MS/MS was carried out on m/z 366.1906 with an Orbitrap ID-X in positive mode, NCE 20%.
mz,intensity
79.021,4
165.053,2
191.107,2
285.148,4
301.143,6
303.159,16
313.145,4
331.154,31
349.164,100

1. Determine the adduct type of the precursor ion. [M+NH4]+
2. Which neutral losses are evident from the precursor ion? H3N (ammonia from the adduct) to 349.164
3. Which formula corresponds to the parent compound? C19H24O6
4. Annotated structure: CC1=CC(=O)C(O)C2(C)C1CC(=O)C1(C)C3C(=O)OC(C3C)C(O)C12
5. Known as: Eurycomalactone
6. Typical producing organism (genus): Eurycoma
